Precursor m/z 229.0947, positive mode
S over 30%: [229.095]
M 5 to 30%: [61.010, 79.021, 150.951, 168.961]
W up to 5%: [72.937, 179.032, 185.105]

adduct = [M+Na]+
candidate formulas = C11H14N2O2 (-0.2 ppm), C6H15ClN6 (+3.9 ppm)
formula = C11H14N2O2
fragments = 185.105 C10H14N2Na+
smiles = O=C(O)c1cccnc1N1CCCCC1
name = 2-Piperidinonicotinic acid
instrument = Orbitrap ID-X
collision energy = stepped or merged NCE 20/30/60
